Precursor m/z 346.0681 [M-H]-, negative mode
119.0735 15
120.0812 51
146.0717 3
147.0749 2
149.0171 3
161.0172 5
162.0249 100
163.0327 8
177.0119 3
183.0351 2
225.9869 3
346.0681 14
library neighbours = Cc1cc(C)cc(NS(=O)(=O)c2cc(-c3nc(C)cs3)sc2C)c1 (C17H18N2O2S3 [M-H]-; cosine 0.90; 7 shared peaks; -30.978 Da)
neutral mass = 347.0762
formula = C16H17N3O2S2
smiles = CCc1ccc(NS(=O)(=O)c2cc(-c3ccn[nH]3)sc2C)cc1
instrument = Orbitrap ID-X
collision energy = 45% (normalized)
